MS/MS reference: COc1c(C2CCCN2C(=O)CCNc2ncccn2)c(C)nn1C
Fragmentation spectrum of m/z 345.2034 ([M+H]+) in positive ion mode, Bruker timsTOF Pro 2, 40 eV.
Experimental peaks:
HIGH (above 30% of base peak): 108.0559 [C5H6N3+], 150.0668 [C7H8N3O+]. MID (5-30%): 122.0715 [C6H8N3+]. LOW (below 5%): 127.0870 [C6H11N2O+], 165.1021 [C9H13N2O+], 179.1192 [C10H15N2O+].
Collision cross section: 181.3
